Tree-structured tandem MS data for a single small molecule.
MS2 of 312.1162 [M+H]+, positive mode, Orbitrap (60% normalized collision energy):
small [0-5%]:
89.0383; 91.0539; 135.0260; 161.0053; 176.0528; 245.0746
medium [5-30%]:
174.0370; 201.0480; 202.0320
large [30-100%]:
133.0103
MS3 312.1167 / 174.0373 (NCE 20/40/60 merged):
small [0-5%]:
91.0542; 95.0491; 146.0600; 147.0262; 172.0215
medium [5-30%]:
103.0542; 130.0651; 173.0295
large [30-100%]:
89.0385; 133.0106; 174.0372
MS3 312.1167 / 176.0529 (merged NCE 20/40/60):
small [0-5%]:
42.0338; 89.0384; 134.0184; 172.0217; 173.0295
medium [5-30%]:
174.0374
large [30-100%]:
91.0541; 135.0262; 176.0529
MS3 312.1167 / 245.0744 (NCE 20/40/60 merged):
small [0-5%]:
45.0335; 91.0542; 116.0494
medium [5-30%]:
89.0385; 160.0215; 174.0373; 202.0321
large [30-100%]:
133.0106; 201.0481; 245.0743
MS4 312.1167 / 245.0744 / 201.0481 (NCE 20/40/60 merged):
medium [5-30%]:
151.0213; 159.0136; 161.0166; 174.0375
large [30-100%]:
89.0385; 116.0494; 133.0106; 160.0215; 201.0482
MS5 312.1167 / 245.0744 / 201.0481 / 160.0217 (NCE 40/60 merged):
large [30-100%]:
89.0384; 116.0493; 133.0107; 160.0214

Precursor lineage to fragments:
C17H18N3OS+, minus C7H10N2O gives C10H8NS+
C17H18N3OS+, minus C7H8N2O gives C10H10NS+
C17H18N3OS+, minus C4H5N gives C13H13N2OS+, minus C2H4O gives C11H9N2S+, minus C2H3N gives C9H6NS+
FORMULA	C17H17N3OS
SMILES	Cc1nc(-c2ccccc2)c(C(=O)NCCn2cccc2)s1
